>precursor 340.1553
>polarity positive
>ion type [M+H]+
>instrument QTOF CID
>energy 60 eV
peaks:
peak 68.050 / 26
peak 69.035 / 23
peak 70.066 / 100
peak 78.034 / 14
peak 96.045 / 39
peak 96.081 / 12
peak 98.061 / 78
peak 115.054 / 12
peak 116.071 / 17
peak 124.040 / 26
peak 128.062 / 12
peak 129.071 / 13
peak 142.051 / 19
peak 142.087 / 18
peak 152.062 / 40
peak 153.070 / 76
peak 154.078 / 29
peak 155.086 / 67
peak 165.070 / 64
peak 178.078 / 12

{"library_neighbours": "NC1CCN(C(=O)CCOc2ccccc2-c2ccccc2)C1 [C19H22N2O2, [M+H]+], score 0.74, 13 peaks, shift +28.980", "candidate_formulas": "C13H18F5N5 (-0.6 ppm), C20H21NO4 (+2.8 ppm), C9H22F4N5O2P (+9.7 ppm); 47 CHNOPSFCl formulas within 10 ppm", "formula": "C20H21NO4", "fragments": "165.070 C13H9+, 155.086 C12H11+, 154.078 C12H10+, 153.070 C12H9+, 152.062 C12H8+, 98.061 C5H8NO+, 96.045 C5H6NO+, 70.066 C4H8N+", "diagnostic_ions": "70.066 = pyrrolinium (proline/pyrrolidine immonium)", "name": "1-(3-{[1,1'-biphenyl]-2-yloxy}propanoyl)pyrrolidine-3-carboxylic acid", "smiles": "O=C(O)C1CCN(C(=O)CCOc2ccccc2-c2ccccc2)C1"}
